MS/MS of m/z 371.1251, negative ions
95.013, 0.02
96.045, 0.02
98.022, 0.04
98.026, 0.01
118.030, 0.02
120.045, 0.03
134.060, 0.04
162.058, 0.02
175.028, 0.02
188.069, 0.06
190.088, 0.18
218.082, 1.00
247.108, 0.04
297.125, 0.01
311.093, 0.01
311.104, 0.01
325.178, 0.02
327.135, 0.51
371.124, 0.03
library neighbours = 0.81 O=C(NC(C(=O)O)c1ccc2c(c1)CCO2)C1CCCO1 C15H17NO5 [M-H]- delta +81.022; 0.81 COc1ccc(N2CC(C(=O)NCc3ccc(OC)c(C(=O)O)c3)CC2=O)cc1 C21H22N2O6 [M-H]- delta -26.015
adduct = [M-H]-
formula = C19H20N2O6
fragments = 327.135 C18H19N2O4-; 218.082 C12H12NO3-; 190.088 C11H12NO2-
smiles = COc1ccc(CNC(=O)C2CC(=O)N(Cc3ccco3)C2)cc1C(=O)O
instrument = Bruker timsTOF Pro 2
collision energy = stepped 20/40/60 eV
ccs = 197.4
